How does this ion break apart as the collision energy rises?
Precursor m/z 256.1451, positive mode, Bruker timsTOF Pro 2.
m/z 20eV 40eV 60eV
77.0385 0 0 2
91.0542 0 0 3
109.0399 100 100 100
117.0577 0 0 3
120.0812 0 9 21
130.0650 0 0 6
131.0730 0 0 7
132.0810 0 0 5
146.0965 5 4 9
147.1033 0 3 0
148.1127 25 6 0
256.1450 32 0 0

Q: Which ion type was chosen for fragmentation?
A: [M+H]+
Q: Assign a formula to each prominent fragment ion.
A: 148.1127 C10H14N+; 120.0812 C8H10N+; 109.0399 C5H5N2O+
Q: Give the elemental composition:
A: C15H17N3O
Q: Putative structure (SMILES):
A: Cc1ccc2c(c1)CCCN2C(=O)c1cc(C)n[nH]1
